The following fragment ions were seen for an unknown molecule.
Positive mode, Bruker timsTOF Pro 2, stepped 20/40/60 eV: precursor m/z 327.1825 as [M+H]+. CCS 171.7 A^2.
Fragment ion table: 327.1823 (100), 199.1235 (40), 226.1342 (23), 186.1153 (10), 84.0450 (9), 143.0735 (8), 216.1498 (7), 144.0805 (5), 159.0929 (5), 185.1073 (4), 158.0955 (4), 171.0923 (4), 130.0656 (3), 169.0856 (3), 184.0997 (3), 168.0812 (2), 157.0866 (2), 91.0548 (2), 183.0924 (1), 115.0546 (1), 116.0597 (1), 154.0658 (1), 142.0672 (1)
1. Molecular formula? C18H22N4O2
2. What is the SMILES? Cc1cc(C)n(-c2ccc(CCNC(=O)C3CCC(=O)N3)cc2)n1
